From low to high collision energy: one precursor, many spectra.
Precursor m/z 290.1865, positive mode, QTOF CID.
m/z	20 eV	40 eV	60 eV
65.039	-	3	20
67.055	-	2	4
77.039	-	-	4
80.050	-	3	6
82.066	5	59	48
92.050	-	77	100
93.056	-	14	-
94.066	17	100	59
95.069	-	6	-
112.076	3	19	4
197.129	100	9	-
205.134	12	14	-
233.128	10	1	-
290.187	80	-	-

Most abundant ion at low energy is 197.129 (C10H17N2O2+); at high energy it is 92.050 (C6H6N+).
Adduct	[M+H]+
Formula	C16H23N3O2
Smiles	O=C(NC1CC1)C(O)C1CCN(Cc2cccnc2)CC1
